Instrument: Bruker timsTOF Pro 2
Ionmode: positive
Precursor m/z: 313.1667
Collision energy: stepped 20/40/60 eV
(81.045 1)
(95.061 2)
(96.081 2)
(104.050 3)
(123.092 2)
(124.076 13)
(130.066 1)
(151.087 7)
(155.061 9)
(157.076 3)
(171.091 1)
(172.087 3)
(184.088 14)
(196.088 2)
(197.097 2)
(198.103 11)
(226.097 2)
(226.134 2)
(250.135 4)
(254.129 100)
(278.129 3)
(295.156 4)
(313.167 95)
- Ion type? [M+H]+
- What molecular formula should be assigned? C17H20N4O2
- Deduced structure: NC(=O)CC1(O)CCCN(c2ccnc(-c3ccccc3)n2)C1
